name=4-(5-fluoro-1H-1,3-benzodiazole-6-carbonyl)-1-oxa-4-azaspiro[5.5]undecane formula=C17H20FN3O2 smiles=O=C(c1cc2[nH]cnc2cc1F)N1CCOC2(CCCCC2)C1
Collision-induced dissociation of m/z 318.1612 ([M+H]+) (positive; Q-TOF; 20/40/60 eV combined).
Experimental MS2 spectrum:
95.086: 76 "C7H11+"
108.025: 74
135.036: 221 "C7H4FN2+"
149.052: 58
163.031: 999 "C8H4FN2O+"
181.041: 40
224.084: 122 "C10H11FN3O2+"
318.162: 667 "C17H21FN3O2+"
